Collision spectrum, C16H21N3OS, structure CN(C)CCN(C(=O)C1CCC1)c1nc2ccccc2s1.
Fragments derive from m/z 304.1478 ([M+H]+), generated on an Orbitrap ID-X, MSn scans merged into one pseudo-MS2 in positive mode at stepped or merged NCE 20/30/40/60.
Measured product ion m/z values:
peak_mz: [55.0178,55.0542,65.0385,70.0650,72.0807,80.0494,83.0491,109.0106,117.0572,124.0215,136.0215,150.0371,177.0481,222.1061,231.0588,259.0900,304.1480]
height: [26,32,5,2,40,2,2,31,4,3,10,16,100,35,62,83,37]
label: ["C3H3O+","C4H7+","C5H5+","C4H8N+","C4H10N+","C5H6N+","C5H7O+",null,null,null,"C7H6NS+",null,"C9H9N2S+","C11H16N3S+","C12H11N2OS+","C14H15N2OS+","C16H22N3OS+"]
